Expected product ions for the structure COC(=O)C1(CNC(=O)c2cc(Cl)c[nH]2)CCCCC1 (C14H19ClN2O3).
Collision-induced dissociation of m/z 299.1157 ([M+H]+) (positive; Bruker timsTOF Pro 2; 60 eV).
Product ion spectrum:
strong (>30%): 95.086 [C7H11+] 99.995 [C4H3ClN+] 127.990 [C5H3ClNO+]
medium (5-30%): 102.011 [C4H5ClN+] 112.113 [C7H14N+]
weak (<5%): 67.054 [C5H7+] 72.984 83.085 [C6H11+] 91.054 [C7H7+] 93.070 [C7H9+]
CCS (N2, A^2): 169.5
